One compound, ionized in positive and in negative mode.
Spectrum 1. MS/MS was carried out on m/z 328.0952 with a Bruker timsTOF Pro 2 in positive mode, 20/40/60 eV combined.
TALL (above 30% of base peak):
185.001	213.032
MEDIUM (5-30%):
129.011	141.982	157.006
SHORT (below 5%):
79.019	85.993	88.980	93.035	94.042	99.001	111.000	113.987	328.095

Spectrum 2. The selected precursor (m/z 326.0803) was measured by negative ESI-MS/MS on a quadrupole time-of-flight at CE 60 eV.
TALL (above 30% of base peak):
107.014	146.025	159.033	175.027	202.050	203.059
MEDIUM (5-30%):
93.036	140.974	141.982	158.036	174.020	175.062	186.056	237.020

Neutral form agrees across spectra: 327.0879 from 328.0952 as [M+H]+; 327.0876 from 326.0803 as [M-H]-.
Q: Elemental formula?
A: C15H18ClNO5
Q: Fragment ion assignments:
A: from the [M-H]- precursor, 203.059 C11H9NO3-; 202.050 C11H8NO3-; 159.033 C9H5NO2-; 146.025 C8H4NO2-; 107.014 C6H3O2-
Q: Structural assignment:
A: CCOc1c(Cl)cc(C(=O)N2CCCC2C(=O)O)cc1OC
